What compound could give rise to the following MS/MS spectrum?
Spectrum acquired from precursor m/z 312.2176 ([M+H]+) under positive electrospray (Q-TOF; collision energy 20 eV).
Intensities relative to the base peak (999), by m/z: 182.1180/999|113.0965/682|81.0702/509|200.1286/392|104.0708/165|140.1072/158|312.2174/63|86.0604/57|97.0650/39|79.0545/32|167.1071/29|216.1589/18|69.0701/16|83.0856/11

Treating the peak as [M+H]+ leaves a neutral of 312.2176 - 1.0073 = 311.2103 Da.
Even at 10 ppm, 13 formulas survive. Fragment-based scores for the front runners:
C17H29NO4 +2.1 ppm, 99%
C15H31F2NOS +2.8 ppm, 37%
C15H26FN5O -5.8 ppm, 48%
Formula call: C17H29NO4 | +2.1 ppm | RDBE 4
Explaining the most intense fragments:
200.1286 C10H18NO3+, loss of C7H12O
182.1180 C10H16NO2+, loss of C7H14O2
113.0965 C7H13O+, loss of C10H17NO3
104.0708 C4H10NO2+, loss of C13H20O2
81.0702 C6H9+, loss of C11H21NO4
Interpreted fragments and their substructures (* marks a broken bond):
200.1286 *OC(=O)CC(C)NC(=O)C1CCCC1
182.1180 *C(=O)CC(C)NC(=O)C1CCCC1
113.0965 *C1CCCC(OC)C1
104.0708 *NC(C)CC(=O)O*
With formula C17H29NO4, the structure that explains the spectrum is COC1CCCC(OC(=O)CC(C)NC(=O)C2CCCC2)C1.
